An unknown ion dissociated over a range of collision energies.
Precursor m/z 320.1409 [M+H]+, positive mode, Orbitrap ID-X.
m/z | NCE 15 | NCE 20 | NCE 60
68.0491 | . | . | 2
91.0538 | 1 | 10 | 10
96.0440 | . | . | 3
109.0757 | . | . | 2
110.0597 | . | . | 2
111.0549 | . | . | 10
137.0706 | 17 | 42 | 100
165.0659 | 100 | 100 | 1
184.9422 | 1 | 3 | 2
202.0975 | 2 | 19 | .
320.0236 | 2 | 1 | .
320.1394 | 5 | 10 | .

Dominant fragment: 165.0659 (C8H9N2O2+) at low energy, 137.0706 (C7H9N2O+) at high energy.
{"fragments": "165.0659 C8H9N2O2+; 137.0706 C7H9N2O+", "formula": "C16H18FN3O3", "smiles": "Cc1ccc(=O)n(C(C)C(=O)NCCOc2ccc(F)cc2)n1"}
